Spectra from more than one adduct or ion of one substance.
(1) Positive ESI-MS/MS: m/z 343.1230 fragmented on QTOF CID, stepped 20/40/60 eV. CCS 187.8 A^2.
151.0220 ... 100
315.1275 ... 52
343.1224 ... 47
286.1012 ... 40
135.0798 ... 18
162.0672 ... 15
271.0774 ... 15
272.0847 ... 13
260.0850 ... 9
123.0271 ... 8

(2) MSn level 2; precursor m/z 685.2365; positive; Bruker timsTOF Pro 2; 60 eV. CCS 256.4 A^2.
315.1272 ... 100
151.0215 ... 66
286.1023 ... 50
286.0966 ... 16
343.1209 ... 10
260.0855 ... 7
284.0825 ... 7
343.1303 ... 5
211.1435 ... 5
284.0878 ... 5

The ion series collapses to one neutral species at 342.1157 from 343.1230 as [M+H]+, 342.1146 from 685.2365 as [2M+H]+.
{"formula": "C17H18N4O2S", "fragments": "from the [2M+H]+ precursor, 315.1272 C16H19N4OS+; 286.1023 C15H16N3OS+; 260.0855 C13H14N3OS+; 151.0215 C8H7OS+", "name": "2-(methylsulfanyl)-N-[6-(3-oxopiperazin-1-yl)pyridin-3-yl]benzamide", "smiles": "CSc1ccccc1C(=O)Nc1ccc(N2CCNC(=O)C2)nc1"}
